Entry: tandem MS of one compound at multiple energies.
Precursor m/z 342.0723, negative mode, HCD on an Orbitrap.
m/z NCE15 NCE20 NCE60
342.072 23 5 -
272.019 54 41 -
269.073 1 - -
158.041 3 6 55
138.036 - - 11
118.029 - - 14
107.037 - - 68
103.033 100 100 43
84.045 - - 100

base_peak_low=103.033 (C3H7N2S-); base_peak_high=84.045 (C4H6NO-)
{"adduct": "[M-H]-", "fragments": "138.036 C7H5FNO-; 118.029 C7H4NO-; 107.037 C6H5NO-; 103.033 C3H7N2S-; 84.045 C4H6NO-", "formula": "C14H15F2N3O3S", "smiles": "CN=C1SC(CC(=O)Nc2ccc(OC(F)F)cc2)C(=O)N1C"}
